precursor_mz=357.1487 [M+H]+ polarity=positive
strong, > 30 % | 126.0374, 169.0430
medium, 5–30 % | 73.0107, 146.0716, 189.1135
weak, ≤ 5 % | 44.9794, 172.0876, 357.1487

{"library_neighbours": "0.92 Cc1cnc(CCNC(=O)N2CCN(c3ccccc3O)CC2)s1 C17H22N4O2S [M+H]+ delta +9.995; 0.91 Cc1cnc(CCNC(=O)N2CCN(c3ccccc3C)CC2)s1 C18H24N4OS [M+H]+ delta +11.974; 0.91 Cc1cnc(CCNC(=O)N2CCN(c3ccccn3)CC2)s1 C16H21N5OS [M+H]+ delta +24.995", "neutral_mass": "356.1419", "formula": "C17H20N6OS", "precursor_ion": "C17H21N6OS+", "fragments": "189.1135 C10H13N4+, 169.0430 C7H9N2OS+, 146.0716 C8H8N3+, 126.0374 C6H8NS+", "smiles": "Cc1csc(C(C)NC(=O)N2CCN(c3ccc(C#N)cn3)CC2)n1", "name": "4-(5-cyanopyridin-2-yl)-N-[1-(4-methyl-1,3-thiazol-2-yl)ethyl]piperazine-1-carboxamide", "instrument": "Orbitrap ID-X", "collision_energy": "stepped or merged NCE 15/20/60"}
